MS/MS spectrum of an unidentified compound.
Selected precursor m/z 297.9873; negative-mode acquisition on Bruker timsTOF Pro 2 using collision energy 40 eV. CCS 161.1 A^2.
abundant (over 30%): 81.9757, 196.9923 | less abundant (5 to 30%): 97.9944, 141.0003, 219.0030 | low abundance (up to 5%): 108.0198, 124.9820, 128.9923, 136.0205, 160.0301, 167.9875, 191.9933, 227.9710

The [M-H]- assignment implies a neutral mass of 297.9873 + 1.0073 = 298.9946 Da.
Of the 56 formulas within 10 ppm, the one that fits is C11H7ClFN3O2S (+4.8 ppm, RDBE 9).
Main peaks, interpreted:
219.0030 C10H4FN2OS-, loss of CH2ClNO
167.9875 C5H2N3O2S-, loss of C6H4ClF
81.9757 C3NS-, loss of C8H6ClFN2O2
Substructures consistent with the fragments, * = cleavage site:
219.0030 *c1cnc(NC(=O)c2ccc(F)cc2*)s1
167.9875 *C(=O)Nc1ncc(C(N)=O)s1
81.9757 *c1cnc(*)s1
Annotation: NC(=O)c1cnc(NC(=O)c2ccc(F)cc2Cl)s1, C11H7ClFN3O2S
